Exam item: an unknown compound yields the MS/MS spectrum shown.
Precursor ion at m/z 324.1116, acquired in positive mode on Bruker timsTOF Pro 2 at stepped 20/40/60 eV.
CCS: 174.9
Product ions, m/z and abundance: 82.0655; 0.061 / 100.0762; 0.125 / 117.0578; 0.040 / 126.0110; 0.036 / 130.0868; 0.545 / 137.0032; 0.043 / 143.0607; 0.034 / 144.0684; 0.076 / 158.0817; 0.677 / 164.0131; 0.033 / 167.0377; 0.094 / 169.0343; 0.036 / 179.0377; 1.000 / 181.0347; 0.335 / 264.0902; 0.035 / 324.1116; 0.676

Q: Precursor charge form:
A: [M+H]+
Q: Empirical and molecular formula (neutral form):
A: C15H18ClN3O3
Q: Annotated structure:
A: COC(=O)C1CC(O)CN1Cc1nc2cc(Cl)ccc2n1C
